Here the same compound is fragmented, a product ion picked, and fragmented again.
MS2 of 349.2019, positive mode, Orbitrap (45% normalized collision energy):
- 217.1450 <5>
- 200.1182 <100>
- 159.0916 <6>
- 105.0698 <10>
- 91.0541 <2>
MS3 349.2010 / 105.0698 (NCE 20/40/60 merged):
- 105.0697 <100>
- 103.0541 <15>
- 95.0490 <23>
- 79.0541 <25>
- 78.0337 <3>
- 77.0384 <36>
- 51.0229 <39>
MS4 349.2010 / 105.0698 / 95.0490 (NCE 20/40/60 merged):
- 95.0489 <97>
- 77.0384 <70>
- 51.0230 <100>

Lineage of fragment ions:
C21H25N4O+, minus C13H16N4O gives C8H9+
Q: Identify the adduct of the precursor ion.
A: [M+H]+
Q: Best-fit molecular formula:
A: C21H24N4O
Q: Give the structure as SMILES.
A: Cc1nn(-c2ccccn2)c(C)c1CCNC(=O)CCc1ccccc1
